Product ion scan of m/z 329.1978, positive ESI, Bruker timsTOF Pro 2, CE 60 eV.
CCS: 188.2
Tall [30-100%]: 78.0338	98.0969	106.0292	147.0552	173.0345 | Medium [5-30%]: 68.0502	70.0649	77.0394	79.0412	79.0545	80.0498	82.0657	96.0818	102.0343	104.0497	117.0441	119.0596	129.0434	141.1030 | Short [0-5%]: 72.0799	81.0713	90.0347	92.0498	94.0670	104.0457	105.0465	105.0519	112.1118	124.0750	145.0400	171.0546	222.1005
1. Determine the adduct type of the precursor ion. [M+H]+
2. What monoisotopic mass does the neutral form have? 328.1899
3. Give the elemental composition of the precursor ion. C18H25N4O2+
4. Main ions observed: 173.0345 C9H5N2O2+; 147.0552 C8H7N2O+; 98.0969 C6H12N+
5. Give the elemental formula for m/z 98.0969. C6H12N+
6. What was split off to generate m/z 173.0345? C9H20N2
7. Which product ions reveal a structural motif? 70.0649 = pyrrolinium (proline/pyrrolidine immonium)
8. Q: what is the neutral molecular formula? C18H24N4O2
9. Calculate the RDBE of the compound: 9
10. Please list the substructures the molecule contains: amide; tertiary amine; pyridine; pyrrolidine
11. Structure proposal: C1CN(C(C)C)CC1CCNC(=O)c1cc(-c2cccnc2)on1
